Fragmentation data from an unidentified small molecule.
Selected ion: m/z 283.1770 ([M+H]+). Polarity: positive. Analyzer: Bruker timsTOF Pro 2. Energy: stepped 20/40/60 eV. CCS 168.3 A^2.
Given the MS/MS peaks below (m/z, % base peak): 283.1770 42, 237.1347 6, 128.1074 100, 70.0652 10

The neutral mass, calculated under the [M+H]+ assumption, is 283.1770 - 1.0073 = 282.1697 Da.
Only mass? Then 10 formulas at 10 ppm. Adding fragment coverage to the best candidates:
C13H22N4O3 +1.9 ppm, 100%
C10H23FN4O4 -2.2 ppm, 100%
C11H24F2N4S +2.7 ppm, 100%
Candidate C13H22N4O3 preferred (+1.9 ppm, RDBE 5); candidates such as C10H23FN4O4 achieve the same coverage only with more heteroatom kinds.
Fragment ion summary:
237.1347 C11H17N4O2+, loss of ethanol (C2H6O)
128.1074 C7H14NO+, loss of C6H9N3O2
70.0652 C4H8N+, loss of C9H15N3O3
Matched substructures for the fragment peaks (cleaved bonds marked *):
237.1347 *C(=O)c1cnn(CCN2CCOCC2C)c1N
128.1074 *CCN1CCOCC1C
Best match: CCOC(=O)c1cnn(CCN2CCOCC2C)c1N [C13H22N4O3]
